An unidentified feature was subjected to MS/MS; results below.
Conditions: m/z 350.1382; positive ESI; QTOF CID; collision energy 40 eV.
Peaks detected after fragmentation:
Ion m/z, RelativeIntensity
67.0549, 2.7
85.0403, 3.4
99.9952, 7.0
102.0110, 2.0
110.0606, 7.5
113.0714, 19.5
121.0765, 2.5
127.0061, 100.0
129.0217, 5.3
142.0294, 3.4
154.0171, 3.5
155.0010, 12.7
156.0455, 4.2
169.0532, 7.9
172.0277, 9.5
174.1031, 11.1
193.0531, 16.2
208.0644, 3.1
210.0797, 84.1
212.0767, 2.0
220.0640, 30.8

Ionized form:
[M+H]+
Neutral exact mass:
349.1306
Precursor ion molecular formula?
C16H21ClN5O2+
MS2 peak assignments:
220.0640 C11H11ClN3+, 210.0797 C10H13ClN3+, 174.1031 C10H12N3+, 172.0277 C6H7ClN3O+, 155.0010 C6H4ClN2O+, 127.0061 C5H4ClN2+, 113.0714 C5H9N2O+, 110.0606 C6H8NO+
What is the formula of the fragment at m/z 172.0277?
C6H7ClN3O+
Which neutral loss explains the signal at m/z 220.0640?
C5H10N2O2
Molecular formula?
C16H20ClN5O2
IHD?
9
Substructures:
amide, pyrazole, pyrimidine, aryl chloride
SMILES:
CCn1cc(OC2CCCC2NC(=O)c2nc(C)ncc2Cl)cn1
